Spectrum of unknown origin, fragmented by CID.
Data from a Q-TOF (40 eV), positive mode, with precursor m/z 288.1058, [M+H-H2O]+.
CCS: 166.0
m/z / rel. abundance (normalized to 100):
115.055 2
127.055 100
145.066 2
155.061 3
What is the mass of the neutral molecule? 305.1086
Formula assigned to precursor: C16H18NO2S+
m/z 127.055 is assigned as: C10H7+
Neutral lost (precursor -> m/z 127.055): C6H11NO2S
Neutral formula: C16H19NO3S
Tentative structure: O=S(=O)(NCC1CCCC1O)c1cccc2ccccc12
